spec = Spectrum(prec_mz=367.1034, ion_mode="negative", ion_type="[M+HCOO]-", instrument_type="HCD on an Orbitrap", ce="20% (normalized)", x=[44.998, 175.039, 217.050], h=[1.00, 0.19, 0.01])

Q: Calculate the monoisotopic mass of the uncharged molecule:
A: 322.1053
Q: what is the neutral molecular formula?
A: C16H18O7
Q: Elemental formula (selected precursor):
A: C17H19O9-
Q: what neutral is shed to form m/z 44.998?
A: C16H18O7
Q: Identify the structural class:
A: Phenylpropanoids and polyketides > Coumarins and derivatives > Coumarin glycosides
Q: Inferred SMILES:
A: Cc1cc(=O)oc2cc(OC3OC(C)C(O)C(O)C3O)ccc12
